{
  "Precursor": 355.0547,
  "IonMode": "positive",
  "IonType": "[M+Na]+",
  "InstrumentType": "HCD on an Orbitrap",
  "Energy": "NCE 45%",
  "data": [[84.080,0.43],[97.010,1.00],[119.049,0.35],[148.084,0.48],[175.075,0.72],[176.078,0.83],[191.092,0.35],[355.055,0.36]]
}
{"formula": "C16H16N2O2S2", "smiles": "s1c(C)c(C(=O)NCc2cccs2)c2c(=O)n(CC)ccc12", "name": "5-ETHYL-2-METHYL-4-OXO-N-[(THIOPHEN-2-YL)METHYL]-4H,5H-THIENO[3,2-C]PYRIDINE-3-CARBOXAMIDE"}
